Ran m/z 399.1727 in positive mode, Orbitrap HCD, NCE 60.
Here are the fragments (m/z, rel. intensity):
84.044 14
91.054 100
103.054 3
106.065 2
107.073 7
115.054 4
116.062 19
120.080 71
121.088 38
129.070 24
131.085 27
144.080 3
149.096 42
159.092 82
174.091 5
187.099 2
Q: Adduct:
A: [M+H]+
Q: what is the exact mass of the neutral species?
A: 398.1664
Q: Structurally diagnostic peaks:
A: 91.054 = benzyl/tropylium
Q: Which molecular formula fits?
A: C22H26N2O3S
Q: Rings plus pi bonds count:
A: 11
Q: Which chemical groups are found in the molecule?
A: lactam; sulfonamide; benzene ring
Q: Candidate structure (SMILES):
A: Cc1ccc(N2CC(CNS(=O)(=O)c3ccc4c(c3)CCCC4)CC2=O)cc1
